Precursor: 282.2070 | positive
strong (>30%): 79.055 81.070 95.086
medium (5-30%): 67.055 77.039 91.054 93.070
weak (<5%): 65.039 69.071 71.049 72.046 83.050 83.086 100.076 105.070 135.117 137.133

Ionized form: [M+H]+. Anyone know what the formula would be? C16H27NO3. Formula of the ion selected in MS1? C16H28NO3+. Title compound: N-[3-(hydroxymethyl)oxolan-3-yl]-decahydronaphthalene-1-carboxamide. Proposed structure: O=C(NC1(CO)CCOC1)C1CCCC2CCCCC21. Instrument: Bruker timsTOF Pro 2. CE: 60 eV. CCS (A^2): 168.7.
